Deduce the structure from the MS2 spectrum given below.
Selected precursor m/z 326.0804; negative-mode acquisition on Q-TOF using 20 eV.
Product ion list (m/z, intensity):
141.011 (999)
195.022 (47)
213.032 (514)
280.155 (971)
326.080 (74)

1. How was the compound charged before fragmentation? [M-H]-
2. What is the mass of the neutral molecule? 327.0874
3. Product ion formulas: 195.022 C10H8ClO2-, 141.011 C7H6ClO-
4. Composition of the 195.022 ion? C10H8ClO2-
5. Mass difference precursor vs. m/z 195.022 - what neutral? C5H9NO3
6. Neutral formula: C15H18ClNO5
7. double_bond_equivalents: 7
8. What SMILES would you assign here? C(=O)(C(C)Oc1cc(C)ccc1Cl)N1CCOCC1C(=O)O
